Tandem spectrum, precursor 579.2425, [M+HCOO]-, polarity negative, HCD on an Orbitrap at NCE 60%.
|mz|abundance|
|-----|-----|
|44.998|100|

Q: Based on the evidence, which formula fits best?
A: C30H32F2N4O3
Q: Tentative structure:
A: COC1CCC(n2c(C3CCCC(=O)N3c3ccc(F)c(F)c3)nc3cc(-c4c(C)noc4C)ccc32)CC1
Q: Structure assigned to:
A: Inobrodib
